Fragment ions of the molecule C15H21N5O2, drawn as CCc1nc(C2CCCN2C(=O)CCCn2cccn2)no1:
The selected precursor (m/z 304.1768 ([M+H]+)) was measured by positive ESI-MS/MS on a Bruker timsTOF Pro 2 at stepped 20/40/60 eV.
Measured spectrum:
strong [> 30 %]: m/z 236.1396 [C12H18N3O2+], 137.0711 [C7H9N2O+]
medium [5–30 %]: m/z 138.0917 [C8H12NO+], 304.1774 [C15H22N5O2+], 70.0654 [C4H8N+], 109.0765 [C6H9N2+], 69.0339 [C4H5O+]
Collision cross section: 170.3
